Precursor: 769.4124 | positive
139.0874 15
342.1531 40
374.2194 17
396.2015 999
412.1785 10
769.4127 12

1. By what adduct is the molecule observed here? [2M+Na]+
2. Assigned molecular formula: C19H27N5O3
3. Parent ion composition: C38H54N10NaO6+
4. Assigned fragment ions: 396.2015 C19H27N5NaO3+; 342.1531 C15H21N5NaO3+
5. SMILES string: O=C(CN1CCN(C2CC2)C1=O)N1CCC(c2nc(C3CCC3)no2)CC1
6. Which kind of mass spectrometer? Bruker timsTOF Pro 2
7. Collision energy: stepped 20/40/60 eV
8. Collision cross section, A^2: 276.0
